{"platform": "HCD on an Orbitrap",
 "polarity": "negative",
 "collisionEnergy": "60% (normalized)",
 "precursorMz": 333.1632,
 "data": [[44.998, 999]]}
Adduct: [M+HCOO]-
Formula: C14H22F2N2O2
Precursor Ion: C15H23F2N2O4-
Groups: urea
Smiles: C1(NC(=O)NC2CCC(F)(F)CC2)CC12CCOCC2
